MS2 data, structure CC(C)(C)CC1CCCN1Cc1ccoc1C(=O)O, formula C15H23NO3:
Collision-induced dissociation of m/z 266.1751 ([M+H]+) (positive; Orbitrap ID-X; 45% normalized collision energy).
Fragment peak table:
125.023/100
136.039/28
69.070/19
266.175/13
57.070/12
154.049/10
81.033/9
55.054/8
